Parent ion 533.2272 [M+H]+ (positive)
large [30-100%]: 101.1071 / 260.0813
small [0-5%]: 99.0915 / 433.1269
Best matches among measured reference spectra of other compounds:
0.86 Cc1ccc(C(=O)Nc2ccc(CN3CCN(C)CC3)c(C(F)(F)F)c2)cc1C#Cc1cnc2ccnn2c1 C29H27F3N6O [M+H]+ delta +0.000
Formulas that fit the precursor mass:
C29H27F3N6O (+0.1 ppm), C25H33ClN6O5 (-0.3 ppm), C26H40Cl2FN2O2P (+2.0 ppm), C24H36ClF2N4O3P (+3.3 ppm), C18H38ClFN8O3S2 (+3.5 ppm); 200 CHNOPSFCl formulas within 5 ppm
MolecularFormula:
C29H27F3N6O
Top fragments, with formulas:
260.0813 C16H10N3O+; 101.1071 C5H13N2+
Proposed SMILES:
Cc1ccc(C(=O)Nc2ccc(CN3CCN(C)CC3)c(C(F)(F)F)c2)cc1C#Cc1cnc2cccnn12
Library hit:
Ponatinib
MS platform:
Orbitrap ID-X
Energy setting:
NCE 30%
